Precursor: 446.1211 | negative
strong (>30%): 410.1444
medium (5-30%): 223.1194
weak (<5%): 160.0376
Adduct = [M+Cl]-
Formula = C18H20F3N5O3
Neutral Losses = ClH (hydrogen chloride) to 410.1444
Rdbe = 10
Groups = methoxy; urea; benzene ring; piperazine; pyrimidine; trifluoromethyl
Smiles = COc1cc(N2CCN(C(=O)Nc3cccc(C(F)(F)F)c3)CC2)nc(OC)n1
Instrument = Orbitrap ID-X
Collision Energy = NCE 20%
